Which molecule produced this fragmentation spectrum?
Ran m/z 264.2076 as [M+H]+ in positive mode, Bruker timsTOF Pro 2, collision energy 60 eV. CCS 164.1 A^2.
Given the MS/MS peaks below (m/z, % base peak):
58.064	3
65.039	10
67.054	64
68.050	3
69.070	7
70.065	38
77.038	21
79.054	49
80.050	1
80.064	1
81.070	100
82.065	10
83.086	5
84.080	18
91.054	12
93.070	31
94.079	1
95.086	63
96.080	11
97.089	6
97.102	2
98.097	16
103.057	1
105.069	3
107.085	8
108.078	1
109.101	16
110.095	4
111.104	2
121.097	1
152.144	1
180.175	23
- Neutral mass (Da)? 263.1998
- Which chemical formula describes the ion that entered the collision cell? C15H26N3O+
- Fragment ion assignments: 180.175 C12H22N+; 95.086 C7H11+; 93.070 C7H9+; 81.070 C6H9+; 79.054 C6H7+; 77.038 C6H5+; 70.065 C4H8N+; 67.054 C5H7+
- Fragment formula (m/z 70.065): C4H8N+
- m/z 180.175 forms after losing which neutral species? C3H4N2O
- Any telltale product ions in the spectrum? 84.080 = tetrahydropyridinium (piperidine type)
- So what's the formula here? C15H25N3O
- IHD? 5
- Which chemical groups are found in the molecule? tertiary amine, piperidine
- Annotated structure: Cc1nnc(CN2CCCC3(CCCCCC3)C2)o1
- Compound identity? 2-[(5-methyl-1,3,4-oxadiazol-2-yl)methyl]-2-azaspiro[5.6]dodecane
